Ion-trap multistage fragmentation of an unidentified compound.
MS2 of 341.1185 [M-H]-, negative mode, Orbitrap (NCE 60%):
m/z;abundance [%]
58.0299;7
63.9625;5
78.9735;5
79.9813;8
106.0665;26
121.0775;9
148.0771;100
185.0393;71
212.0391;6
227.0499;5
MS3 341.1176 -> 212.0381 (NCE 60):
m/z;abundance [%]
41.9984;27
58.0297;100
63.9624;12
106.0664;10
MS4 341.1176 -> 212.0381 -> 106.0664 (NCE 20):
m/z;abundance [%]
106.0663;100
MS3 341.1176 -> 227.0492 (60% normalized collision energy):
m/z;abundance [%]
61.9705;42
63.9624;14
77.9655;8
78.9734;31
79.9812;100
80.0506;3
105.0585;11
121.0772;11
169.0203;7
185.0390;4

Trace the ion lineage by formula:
C15H21N2O5S- -(C6H11NO2)-> C9H10NO3S- -(C2H2O3S)-> C7H8N-
C15H21N2O5S- -(C6H10O2)-> C9H11N2O3S-
FORMULA	C15H22N2O5S
SMILES	OC(=O)C(CC(C)C)NS(=O)(=O)c1ccc(C)c(NC(C)=O)c1
